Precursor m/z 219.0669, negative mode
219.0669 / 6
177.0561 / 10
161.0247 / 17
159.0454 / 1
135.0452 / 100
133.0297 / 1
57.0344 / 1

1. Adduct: [M-H]-
2. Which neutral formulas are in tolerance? C9H13FO5 (-2.4 ppm), C12H12O4 (+2.8 ppm), C13H8N4 (-3.3 ppm), C10H14F2OS (+3.8 ppm)
3. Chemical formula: C12H12O4
4. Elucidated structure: CC(=O)C=C(O)C=Cc1ccc(O)c(O)c1
5. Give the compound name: hispolon
6. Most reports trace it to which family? Hymenochaetaceae
7. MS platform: Orbitrap ID-X
8. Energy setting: NCE 30
